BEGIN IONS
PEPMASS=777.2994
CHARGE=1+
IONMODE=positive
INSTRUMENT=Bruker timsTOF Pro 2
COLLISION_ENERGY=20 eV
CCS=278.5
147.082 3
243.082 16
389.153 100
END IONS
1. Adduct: [2M+H]+
2. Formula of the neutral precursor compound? C20H24N2O4S
3. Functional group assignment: amide, phenol, sulfonamide, benzene ring
4. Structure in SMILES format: CNS(=O)(=O)c1cc(C(=O)NC2CCCc3c(O)cccc32)cc(C)c1C
